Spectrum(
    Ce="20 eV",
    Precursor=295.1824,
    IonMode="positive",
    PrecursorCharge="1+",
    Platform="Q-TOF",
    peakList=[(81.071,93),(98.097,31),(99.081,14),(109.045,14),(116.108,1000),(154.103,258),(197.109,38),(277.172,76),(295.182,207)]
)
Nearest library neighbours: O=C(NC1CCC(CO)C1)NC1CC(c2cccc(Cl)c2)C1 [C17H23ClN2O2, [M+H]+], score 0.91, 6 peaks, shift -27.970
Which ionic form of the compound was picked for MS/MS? [M+H]+
Possible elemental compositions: C16H23FN2O2 (+2.6 ppm), C11H24ClFN6 (+5.5 ppm), C19H22N2O (+6.5 ppm); 14 CHNOPSFCl formulas within 10 ppm
What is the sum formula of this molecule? C16H23FN2O2
Report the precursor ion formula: C16H24FN2O2+
Major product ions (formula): 154.103 C9H13FN+; 116.108 C6H14NO+; 81.071 C6H9+
double_bond_equivalents: 6
Enter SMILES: O=C(NCCCc1cccc(F)c1)NC1CCCC1CO
